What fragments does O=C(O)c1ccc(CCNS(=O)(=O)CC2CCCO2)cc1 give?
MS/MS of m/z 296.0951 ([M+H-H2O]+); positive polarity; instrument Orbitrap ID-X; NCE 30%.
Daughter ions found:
55.054 (52, C4H7+), 67.054 (123, C5H7+), 79.021 (70, C2H7OS+), 83.049 (83, C5H7O+), 105.033 (310, C7H5O+), 119.049 (178, C8H7O+), 131.049 (999, C9H7O+), 147.011 (72, C5H7O3S+), 149.026 (96, C5H9O3S+), 178.053 (118, C6H12NO3S+)
